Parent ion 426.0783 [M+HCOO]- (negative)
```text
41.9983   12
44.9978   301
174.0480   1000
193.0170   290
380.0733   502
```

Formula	C16H14ClF2N5O2
Neutral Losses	CH2O2 (formic acid from the adduct) to 380.0733
Smiles	Cn1cc(C(=O)NCCc2nc(-c3ccc(Cl)cc3)no2)c(C(F)F)n1
Instrument	Orbitrap ID-X
Collision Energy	15% (normalized)
